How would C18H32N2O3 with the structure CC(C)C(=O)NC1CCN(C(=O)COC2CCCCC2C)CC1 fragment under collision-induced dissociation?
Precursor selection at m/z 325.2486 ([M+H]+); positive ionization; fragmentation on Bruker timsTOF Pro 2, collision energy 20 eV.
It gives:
mz_values = [325.248, 229.155, 159.114, 142.087, 97.102];
intensity_values = [0.049, 1.000, 0.177, 0.021, 0.059];
ann = ["C18H33N2O3+", "C11H21N2O3+", "C7H15N2O2+", "C7H12NO2+", "C7H13+"]
